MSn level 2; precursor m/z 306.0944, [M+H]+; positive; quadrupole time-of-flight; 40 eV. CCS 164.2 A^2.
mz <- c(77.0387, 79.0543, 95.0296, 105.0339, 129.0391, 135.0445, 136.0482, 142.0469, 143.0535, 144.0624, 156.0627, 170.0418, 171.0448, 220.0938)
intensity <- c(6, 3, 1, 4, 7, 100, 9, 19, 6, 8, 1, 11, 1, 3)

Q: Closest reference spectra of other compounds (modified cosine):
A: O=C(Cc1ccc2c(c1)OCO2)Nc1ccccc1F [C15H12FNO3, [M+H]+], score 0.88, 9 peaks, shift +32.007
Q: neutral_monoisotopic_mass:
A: 305.0863
Q: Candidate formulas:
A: C9H20ClNO8 (-2.0 ppm), C16H13F2NO3 (+2.5 ppm), C8H20FN3O4S2 (-2.6 ppm); 49 CHNOPSFCl formulas within 10 ppm
Q: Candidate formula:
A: C16H13F2NO3
Q: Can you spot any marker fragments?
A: 135.0445 = methylenedioxybenzyl or methoxybenzoyl, 77.0387 = phenyl
Q: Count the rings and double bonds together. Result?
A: 10
Q: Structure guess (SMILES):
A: CN(C(=O)Cc1ccc2c(c1)OCO2)c1c(F)cccc1F
